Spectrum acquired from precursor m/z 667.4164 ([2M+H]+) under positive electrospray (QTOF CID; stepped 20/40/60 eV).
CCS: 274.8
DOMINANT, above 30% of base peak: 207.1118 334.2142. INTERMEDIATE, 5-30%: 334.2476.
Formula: C18H27N3O3. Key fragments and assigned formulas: 334.2142 C18H28N3O3+; 207.1118 C11H15N2O2+. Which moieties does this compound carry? amide, alcohol, pyrazole. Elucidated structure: CCn1nc(C(=O)NC2CC3(CC(O)C3)C2)c2c1C(C)OC(C)C2.
